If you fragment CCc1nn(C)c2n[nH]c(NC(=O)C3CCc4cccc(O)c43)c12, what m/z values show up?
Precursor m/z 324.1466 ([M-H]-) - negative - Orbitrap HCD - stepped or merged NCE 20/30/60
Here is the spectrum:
m/z	I(rel) %	label
41.014	3
41.998	15	CNO-
119.036	3	C5H3N4-
131.050	5	C9H7O-
134.060	35	C6H6N4-
149.083	100	C7H9N4-
174.056	5	C10H8NO2-
324.146	57	C17H18N5O2-
